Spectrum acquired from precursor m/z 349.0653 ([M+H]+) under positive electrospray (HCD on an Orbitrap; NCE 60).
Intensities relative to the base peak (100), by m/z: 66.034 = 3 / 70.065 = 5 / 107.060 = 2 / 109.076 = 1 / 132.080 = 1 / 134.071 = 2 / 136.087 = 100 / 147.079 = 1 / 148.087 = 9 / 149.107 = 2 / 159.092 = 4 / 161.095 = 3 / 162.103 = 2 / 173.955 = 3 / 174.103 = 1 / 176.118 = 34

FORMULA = C15H17BrN4O
SMILES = Cc1ncnc(N2CCC(Oc3ccncc3Br)C2)c1C
